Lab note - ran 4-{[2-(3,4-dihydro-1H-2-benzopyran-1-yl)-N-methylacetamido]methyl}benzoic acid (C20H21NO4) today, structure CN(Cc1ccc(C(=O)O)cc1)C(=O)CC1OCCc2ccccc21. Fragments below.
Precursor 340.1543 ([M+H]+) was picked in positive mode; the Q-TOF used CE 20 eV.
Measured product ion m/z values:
Dominant [30-100%] | 340.155 / 133.065
Intermediate [5-30%] | 166.087 / 135.044
Minor [0-5%] | 267.103 / 148.076 / 105.070
